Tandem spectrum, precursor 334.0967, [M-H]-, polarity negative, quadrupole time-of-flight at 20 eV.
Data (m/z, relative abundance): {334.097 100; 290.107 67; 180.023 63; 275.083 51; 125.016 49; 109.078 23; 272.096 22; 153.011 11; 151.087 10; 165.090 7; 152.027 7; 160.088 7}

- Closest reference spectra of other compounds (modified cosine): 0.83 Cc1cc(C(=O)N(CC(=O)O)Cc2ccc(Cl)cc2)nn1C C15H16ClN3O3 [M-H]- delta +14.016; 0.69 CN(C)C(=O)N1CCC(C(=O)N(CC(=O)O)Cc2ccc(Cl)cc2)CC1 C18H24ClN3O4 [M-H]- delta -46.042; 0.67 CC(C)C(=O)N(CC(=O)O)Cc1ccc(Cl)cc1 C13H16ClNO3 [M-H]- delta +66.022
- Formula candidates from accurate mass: C16H18ClN3O3 (+0.9 ppm), C9H18ClN9OS (-1.1 ppm), C9H24Cl2N5O2P (-1.5 ppm), C14H15ClFN7 (-6.5 ppm), C8H23Cl2N7OS (-6.6 ppm); 71 CHNOPSFCl formulas within 10 ppm
- Neutral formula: C16H18ClN3O3
- Precursor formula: C16H17ClN3O3-
- Write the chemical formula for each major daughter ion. 290.107 C15H17ClN3O-, 180.023 C9H7ClNO-, 125.016 C7H6Cl-
- What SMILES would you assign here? CCc1cc(C(=O)N(CC(=O)O)Cc2ccc(Cl)cc2)n(C)n1
